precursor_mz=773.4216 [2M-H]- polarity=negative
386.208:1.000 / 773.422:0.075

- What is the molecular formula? C21H29N3O4
- Instrument: Bruker timsTOF Pro 2
- Which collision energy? 20 eV
- Collision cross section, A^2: 274.7
